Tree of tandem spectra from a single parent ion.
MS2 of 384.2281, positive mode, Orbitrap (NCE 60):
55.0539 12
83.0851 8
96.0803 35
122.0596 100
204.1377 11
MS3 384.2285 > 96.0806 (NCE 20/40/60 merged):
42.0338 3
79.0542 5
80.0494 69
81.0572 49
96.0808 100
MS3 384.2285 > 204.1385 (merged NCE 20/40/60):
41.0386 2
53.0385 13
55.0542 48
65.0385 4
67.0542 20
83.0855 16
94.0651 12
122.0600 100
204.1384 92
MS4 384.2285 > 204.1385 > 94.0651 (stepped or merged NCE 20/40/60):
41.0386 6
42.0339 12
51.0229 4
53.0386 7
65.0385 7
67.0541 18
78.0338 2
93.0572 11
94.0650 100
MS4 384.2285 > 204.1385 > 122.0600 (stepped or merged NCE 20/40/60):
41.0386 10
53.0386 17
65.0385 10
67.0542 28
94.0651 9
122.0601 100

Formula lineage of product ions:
C22H30N3O3+ -(C16H20N2O3)-> C6H10N+
C22H30N3O3+ -(C9H12N2O2)-> C13H18NO+ -(C7H10O)-> C6H8N+
C22H30N3O3+ -(C9H12N2O2)-> C13H18NO+ -(C6H10)-> C7H8NO+
Question: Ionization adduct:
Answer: [M+H]+
Question: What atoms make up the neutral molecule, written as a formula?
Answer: C22H29N3O3
Question: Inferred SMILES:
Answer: COc1cc(NC(=O)c2cc(C)n(C3CCCCC3)c2C)ccc1NC(C)=O
